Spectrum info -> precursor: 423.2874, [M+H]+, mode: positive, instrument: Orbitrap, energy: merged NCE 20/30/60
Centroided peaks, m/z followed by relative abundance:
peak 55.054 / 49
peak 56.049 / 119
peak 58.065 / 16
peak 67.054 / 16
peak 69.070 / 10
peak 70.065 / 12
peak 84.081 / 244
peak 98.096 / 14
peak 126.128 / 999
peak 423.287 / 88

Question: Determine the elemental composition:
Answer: C24H34N6O
Question: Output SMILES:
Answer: CC(C)N1CCC(N2CCCN(c3cccc(C(=O)Nc4ccncc4)n3)CC2)CC1
